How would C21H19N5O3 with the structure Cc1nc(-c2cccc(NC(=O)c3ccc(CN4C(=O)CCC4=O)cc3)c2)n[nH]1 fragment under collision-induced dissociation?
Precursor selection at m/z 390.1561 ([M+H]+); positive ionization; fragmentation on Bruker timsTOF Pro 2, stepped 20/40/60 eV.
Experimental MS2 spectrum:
high: 216.0661 [C12H10NO3+],390.1575 [C21H20N5O3+] | mid: 105.0342 [C7H5O+],106.0656 [C7H8N+],107.0497 [C7H7O+],262.1216,263.1284 [C16H15N4+],291.1244 [C17H15N4O+] | low: 77.0392 [C6H5+],89.0391 [C7H5+],90.0467 [C7H6+],91.0545 [C7H7+],115.0547,117.0704,118.0418,132.0812 [C9H10N+],188.0712 [C11H10NO2+]
CCS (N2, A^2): 202.0
